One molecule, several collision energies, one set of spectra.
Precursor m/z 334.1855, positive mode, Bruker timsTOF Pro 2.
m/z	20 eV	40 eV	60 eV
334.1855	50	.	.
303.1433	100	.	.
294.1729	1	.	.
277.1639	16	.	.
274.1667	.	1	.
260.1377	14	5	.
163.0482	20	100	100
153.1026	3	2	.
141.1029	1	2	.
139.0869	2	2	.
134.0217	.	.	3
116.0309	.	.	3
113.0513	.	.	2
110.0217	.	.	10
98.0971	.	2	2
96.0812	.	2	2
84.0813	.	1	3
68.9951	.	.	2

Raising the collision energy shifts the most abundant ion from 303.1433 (C13H18F3N4O+) to 163.0482 (C6H6F3N2+).
- Anyone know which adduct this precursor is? [M+H]+
- Which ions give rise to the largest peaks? 303.1433 C13H18F3N4O+, 277.1639 C12H20F3N4+, 260.1377 C12H17F3N3+, 163.0482 C6H6F3N2+
- Based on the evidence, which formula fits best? C14H22F3N5O
- Translate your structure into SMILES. CNC(=O)NCC1CCCCN1Cc1cc(C(F)(F)F)nn1C
